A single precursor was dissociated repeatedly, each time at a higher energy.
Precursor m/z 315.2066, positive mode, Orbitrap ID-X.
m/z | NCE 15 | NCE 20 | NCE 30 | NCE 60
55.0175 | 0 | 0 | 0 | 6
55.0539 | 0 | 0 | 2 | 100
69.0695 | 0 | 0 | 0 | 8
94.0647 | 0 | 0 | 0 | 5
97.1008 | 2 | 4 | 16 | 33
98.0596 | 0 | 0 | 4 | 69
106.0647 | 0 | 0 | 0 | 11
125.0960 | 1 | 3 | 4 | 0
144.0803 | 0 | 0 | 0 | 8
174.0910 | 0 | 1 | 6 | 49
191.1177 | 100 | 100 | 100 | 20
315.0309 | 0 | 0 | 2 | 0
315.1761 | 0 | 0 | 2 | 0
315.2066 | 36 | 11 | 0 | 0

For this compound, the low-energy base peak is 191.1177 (C11H15N2O+) and the high-energy base peak is 55.0539 (C4H7+).
What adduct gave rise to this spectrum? [M+H]+
What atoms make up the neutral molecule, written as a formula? C19H26N2O2
Can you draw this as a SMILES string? O=C(CC1CCCCC1)NCC1CC(=O)N(c2ccccc2)C1
